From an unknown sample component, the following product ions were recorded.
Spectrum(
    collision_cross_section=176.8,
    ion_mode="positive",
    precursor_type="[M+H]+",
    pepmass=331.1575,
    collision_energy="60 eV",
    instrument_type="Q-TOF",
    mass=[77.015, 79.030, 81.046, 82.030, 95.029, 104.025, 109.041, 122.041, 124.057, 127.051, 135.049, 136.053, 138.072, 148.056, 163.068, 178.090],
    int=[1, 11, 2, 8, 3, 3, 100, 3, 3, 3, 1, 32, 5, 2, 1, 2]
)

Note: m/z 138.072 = C8H9FN+. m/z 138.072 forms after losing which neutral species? C9H11N3O2. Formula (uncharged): C17H19FN4O2. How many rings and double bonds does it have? 10. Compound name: 2-[4-(3-fluorophenyl)-2-methylpiperazine-1-carbonyl]-6-methoxypyrazine. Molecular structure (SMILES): c1ccc(N2CCN(C(=O)c3cncc(OC)n3)C(C)C2)cc1F.
